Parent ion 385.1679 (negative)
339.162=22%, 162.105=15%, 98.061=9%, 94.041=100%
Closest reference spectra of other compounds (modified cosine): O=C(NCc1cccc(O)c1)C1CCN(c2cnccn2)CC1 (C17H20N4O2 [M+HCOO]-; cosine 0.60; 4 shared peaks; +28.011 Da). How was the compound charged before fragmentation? [M+HCOO]-. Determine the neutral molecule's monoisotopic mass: 340.1699. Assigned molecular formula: C19H21FN4O. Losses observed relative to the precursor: CH2O2 (formic acid from the adduct) to 339.162. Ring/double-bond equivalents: 11. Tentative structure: N(C(=O)C1CCN(c2cnccn2)CC1)C1CCc2ccc(F)cc21. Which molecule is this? N-(6-fluoro-2,3-dihydro-1H-inden-1-yl)-1-(pyrazin-2-yl)piperidine-4-carboxamide. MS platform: Bruker timsTOF Pro 2. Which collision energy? 40 eV. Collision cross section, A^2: 196.9.
